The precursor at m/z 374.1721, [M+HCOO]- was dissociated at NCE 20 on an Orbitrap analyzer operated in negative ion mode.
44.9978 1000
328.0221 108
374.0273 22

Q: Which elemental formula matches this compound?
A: C18H23N3O3
Q: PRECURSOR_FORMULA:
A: C19H24N3O5-
Q: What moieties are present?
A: amide; alcohol; pyridine; piperidine
Q: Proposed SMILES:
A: Cc1noc(C)c1CC(=O)N1CCC(O)(Cc2ccncc2)CC1
